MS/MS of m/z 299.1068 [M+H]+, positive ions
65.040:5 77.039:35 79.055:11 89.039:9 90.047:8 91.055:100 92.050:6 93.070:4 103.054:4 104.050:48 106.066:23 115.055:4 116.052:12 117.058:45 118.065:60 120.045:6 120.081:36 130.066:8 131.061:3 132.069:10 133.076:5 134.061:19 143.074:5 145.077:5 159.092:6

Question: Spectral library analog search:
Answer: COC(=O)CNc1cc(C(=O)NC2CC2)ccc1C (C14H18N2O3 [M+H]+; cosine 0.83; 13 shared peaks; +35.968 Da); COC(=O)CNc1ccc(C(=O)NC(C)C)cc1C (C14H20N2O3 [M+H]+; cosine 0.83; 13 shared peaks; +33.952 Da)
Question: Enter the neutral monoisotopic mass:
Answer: 298.0987
Question: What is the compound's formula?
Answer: C13H18N2O4S
Question: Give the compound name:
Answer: methyl 2-{[3-(cyclopropylsulfamoyl)-2-methylphenyl]amino}acetate
Question: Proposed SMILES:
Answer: COC(=O)CNc1cccc(S(=O)(=O)NC2CC2)c1C
Question: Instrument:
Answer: Bruker timsTOF Pro 2
Question: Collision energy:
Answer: 60 eV
Question: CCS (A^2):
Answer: 171.6
